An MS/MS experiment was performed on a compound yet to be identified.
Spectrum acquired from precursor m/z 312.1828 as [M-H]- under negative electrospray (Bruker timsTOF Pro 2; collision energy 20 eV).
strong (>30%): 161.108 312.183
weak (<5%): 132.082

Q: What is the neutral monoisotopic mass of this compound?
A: 313.1903
Q: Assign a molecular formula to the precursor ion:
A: C17H22N5O-
Q: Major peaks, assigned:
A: 161.108 C10H13N2-
Q: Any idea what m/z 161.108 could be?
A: C10H13N2-
Q: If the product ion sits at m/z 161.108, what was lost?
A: C7H9N3O
Q: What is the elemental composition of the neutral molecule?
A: C17H23N5O
Q: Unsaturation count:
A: 9
Q: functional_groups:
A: aniline nitrogen, urea, benzene ring, piperazine, pyrazole
Q: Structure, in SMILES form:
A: c1c(C)nn(C)c1CNC(=O)N1CCN(c2ccccc2)CC1
